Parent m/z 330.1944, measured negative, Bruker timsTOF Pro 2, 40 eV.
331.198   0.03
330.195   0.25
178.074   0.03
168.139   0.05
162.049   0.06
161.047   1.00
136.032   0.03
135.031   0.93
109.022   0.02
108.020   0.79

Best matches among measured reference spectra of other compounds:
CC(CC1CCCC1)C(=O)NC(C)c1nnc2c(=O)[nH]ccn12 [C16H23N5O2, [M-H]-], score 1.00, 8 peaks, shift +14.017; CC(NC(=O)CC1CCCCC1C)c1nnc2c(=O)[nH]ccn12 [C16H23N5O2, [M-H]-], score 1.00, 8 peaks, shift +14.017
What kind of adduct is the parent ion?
[M-H]-
Neutral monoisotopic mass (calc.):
331.2008
Composition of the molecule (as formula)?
C17H25N5O2
Fragment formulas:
178.074 C7H8N5O-, 168.139 C10H18NO-, 161.047 C7H5N4O-, 135.031 C5H3N4O-
Please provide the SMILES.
CC(NC(=O)CCCC1CCCCC1)c1nnc2c(=O)[nH]ccn12
State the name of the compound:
4-cyclohexyl-N-(1-{8-oxo-7H,8H-[1,2,4]triazolo[4,3-a]pyrazin-3-yl}ethyl)butanamide
